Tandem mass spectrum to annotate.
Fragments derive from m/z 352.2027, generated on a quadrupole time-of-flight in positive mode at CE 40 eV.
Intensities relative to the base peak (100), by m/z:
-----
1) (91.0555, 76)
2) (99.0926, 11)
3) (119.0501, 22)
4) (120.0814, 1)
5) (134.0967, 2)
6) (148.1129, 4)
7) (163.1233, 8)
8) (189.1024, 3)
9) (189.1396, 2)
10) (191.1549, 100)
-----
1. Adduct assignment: [M+H]+
2. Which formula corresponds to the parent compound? C21H25N3O2
3. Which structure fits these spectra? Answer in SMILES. O=C(NC1COc2ccccc21)N1CCCN(Cc2ccccc2)CC1
4. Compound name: 4-benzyl-N-(2,3-dihydro-1-benzofuran-3-yl)-1,4-diazepane-1-carboxamide
